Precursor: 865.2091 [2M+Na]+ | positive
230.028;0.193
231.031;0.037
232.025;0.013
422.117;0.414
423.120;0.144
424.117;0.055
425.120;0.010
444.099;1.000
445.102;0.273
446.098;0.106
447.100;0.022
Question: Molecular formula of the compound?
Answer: C22H19N3O4S
Question: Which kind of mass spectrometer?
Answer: Bruker timsTOF Pro 2
Question: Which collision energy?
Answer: 40 eV
Question: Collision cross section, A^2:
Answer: 282.1
